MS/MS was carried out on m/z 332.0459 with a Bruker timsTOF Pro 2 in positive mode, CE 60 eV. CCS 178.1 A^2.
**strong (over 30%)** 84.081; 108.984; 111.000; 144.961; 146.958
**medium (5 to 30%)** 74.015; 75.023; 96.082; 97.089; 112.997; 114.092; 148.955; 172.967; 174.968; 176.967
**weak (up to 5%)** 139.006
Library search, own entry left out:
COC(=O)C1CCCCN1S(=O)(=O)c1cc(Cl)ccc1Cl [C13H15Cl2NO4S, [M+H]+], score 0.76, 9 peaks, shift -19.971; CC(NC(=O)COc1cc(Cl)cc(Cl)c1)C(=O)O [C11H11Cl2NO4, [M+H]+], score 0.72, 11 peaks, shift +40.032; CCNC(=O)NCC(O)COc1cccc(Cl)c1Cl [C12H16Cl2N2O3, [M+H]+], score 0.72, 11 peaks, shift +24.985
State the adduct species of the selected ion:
[M+H]+
Exact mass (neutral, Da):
331.0378
Proposed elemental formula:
C14H15Cl2NO4
Key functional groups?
carboxylic acid, amide, benzene ring, piperidine, aryl chloride
Any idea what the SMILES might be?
O=C(O)C1CCCCN1C(=O)COc1cc(Cl)cc(Cl)c1
